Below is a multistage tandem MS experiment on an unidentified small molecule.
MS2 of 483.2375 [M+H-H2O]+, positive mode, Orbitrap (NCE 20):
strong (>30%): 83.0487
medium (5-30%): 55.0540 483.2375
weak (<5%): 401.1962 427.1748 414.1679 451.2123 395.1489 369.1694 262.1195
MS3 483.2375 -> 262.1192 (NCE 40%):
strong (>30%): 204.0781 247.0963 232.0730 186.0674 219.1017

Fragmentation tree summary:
C28H35O7+ -(C13H17O3)-> C15H18O4+
Anyone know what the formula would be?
C28H36O8
Class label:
Tannins
Natural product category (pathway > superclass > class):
Shikimates and Phenylpropanoids > Lignans
Propose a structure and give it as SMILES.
CC=C(C)C(=O)Oc1c(OC)c(OC)cc2c1-c1c(cc(OC)c(OC)c1OC)CC(C)(O)C(C)C2
